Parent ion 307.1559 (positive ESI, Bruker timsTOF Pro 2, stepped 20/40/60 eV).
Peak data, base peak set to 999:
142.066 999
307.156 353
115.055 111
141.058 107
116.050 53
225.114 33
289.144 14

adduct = [M+H]+
formula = C18H18N4O
fragments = 225.114 C13H13N4+, 142.066 C10H8N+, 141.058 C10H7N+
smiles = O=C(Nc1ccn(Cc2cccc3cccnc23)n1)C1CCC1
